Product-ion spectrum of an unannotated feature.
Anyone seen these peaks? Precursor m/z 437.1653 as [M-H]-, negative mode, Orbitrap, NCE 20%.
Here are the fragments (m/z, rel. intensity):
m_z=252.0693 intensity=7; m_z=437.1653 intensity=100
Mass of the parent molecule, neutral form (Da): 438.1726. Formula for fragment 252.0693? C12H14NO3S-. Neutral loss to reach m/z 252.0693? C11H11N3. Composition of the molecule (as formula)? C23H26N4O3S. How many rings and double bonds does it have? 13. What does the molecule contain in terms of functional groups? amide; sulfonamide; benzene ring; pyrazole. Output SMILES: CC(=O)N1CCc2ccc(S(=O)(=O)Nc3cc(-c4cc(C)cc(C)c4)[nH]n3)cc2CC1.
